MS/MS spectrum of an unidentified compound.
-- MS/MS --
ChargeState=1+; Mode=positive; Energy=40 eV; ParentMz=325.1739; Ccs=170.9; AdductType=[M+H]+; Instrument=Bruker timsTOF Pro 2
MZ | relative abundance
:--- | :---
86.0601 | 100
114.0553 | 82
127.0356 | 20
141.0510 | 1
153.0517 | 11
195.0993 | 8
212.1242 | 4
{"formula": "C17H22F2N2O2", "smiles": "C1CCC(CNC(=O)CN(C)C(C)=O)(c2c(F)cccc2F)C1"}
